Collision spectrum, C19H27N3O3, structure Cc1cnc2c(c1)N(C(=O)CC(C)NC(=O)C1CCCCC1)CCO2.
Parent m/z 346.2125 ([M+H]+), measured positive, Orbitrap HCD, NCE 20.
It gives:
102.128,5;141.138,5 (C8H17N2+);151.086,100 (C8H11N2O+);154.122,5 (C9H16NO+);196.133,31 (C11H18NO2+);219.113,10 (C12H15N2O2+);245.092,5 (C13H13N2O3+);346.212,11 (C19H28N3O3+)
